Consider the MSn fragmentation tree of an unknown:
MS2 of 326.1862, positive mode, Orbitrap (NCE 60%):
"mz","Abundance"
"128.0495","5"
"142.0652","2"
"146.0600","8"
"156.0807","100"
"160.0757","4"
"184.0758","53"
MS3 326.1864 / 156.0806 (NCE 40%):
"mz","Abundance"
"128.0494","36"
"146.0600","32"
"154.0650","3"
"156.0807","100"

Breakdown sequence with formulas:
C19H24N3O2+, minus C8H14N2O2 gives C11H10N+
Question: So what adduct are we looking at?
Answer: [M+H]+
Question: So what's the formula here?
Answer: C19H23N3O2
Question: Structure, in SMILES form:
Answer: CNC(=O)C1CCN(C(=O)CCc2ccc3ccccc3n2)CC1
